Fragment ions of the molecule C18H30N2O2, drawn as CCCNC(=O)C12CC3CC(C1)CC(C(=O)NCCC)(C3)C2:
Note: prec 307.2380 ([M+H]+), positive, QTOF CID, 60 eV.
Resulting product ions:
[133.101/1000 178.123/708 105.070/523 223.144/470 93.070/465 161.097/442 91.054/435 135.117/414]
Ion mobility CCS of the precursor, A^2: 181.3
